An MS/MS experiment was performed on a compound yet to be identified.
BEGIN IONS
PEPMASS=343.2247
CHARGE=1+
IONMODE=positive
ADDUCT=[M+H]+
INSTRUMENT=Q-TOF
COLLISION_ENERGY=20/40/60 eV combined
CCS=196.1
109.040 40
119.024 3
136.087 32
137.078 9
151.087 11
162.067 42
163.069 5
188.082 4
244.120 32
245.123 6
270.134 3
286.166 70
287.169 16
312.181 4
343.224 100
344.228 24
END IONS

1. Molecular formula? C18H26N6O
2. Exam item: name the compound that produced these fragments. 3-methyl-N-[6-(4-methylpiperazin-1-yl)pyridin-3-yl]-1-(propan-2-yl)-1H-pyrazole-4-carboxamide
3. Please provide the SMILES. C(C)(C)n1cc(C(=O)Nc2ccc(N3CCN(C)CC3)nc2)c(C)n1
